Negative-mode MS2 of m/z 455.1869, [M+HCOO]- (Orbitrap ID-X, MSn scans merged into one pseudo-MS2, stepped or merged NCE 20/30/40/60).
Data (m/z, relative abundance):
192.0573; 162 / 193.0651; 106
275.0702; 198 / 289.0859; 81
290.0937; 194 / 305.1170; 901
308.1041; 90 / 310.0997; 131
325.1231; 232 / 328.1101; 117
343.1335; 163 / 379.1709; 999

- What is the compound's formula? C22H28F2O5
- Assigned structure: CC1CC2C3CC(F)C4=CC(=O)C=CC4(C)C3(F)C(O)CC2(C)C1(O)C(=O)CO
